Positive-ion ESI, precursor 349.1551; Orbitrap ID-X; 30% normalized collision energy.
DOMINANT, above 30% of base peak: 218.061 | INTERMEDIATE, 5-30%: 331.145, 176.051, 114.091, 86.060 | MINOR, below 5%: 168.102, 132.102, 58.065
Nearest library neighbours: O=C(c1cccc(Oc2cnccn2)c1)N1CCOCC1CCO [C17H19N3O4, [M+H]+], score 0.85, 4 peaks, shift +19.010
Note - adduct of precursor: [M+H]+
Assigned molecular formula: C18H21FN2O4
Suggested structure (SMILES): O=C(CCc1ncc(-c2ccccc2F)o1)N1CCOCC1CCO
